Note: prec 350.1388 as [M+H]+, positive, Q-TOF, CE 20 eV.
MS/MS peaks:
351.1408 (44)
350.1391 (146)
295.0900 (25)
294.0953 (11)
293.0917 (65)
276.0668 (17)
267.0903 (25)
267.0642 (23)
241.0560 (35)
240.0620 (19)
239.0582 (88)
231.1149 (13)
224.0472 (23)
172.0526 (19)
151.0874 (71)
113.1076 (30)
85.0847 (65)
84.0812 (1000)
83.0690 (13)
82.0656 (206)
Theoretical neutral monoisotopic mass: 349.1306. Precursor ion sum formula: C16H21ClN5O2+. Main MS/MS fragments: 84.0812 C5H10N+; 82.0656 C5H8N+. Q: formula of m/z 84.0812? C5H10N+. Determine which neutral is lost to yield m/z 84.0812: C11H11ClN4O2. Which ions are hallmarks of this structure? 84.0812 = tetrahydropyridinium (piperidine type). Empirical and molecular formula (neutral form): C16H20ClN5O2. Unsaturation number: 9. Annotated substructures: amide; secondary amine; benzene ring; piperidine; aryl chloride. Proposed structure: CCOc1c(Cl)cccc1NC(=O)c1cn(C2CCNCC2)nn1.
